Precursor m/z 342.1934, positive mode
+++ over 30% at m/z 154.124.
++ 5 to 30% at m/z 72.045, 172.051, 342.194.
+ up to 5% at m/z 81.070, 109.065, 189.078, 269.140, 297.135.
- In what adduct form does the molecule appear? [M+H]+
- Molecular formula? C18H23N5O2
- Major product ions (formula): 172.051 C9H6N3O+; 154.124 C9H16NO+; 72.045 C3H6NO+
- What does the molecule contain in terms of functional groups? amide; benzene ring
- Structure, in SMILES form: CN(C)C(=O)C1CCCC(NC(=O)c2ncn(-c3ccccc3)n2)C1
- Which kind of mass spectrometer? Bruker timsTOF Pro 2
- Collision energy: stepped 20/40/60 eV
- CCS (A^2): 186.8
